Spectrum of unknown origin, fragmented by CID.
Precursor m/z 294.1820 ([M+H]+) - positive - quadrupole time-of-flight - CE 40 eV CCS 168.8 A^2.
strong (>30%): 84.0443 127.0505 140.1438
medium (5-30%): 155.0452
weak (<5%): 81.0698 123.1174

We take [M+H]+, so the intact neutral weighs 294.1820 - 1.0073 = 293.1747 Da.
For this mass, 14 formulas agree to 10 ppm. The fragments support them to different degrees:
C15H23N3O3 +2.7 ppm, 100%
C10H24ClN7O +5.6 ppm, 100%
C9H24N7O2P +6.2 ppm, 100%
Coverage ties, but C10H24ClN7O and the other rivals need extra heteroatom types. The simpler C15H23N3O3 is right (+2.7 ppm; RDBE 6).
Product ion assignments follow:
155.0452 C6H7N2O3+, loss of C9H17N
140.1438 C9H18N+, loss of C6H6N2O3
127.0505 C5H7N2O2+, loss of C10H17NO
123.1174 C9H15+, loss of C6H9N3O3
84.0443 C4H6NO+, loss of C11H18N2O2
These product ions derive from CC1(C)CN(C(=O)CN2CCC(=O)NC2=O)C2CCCC21, molecular formula C15H23N3O3.
Stereo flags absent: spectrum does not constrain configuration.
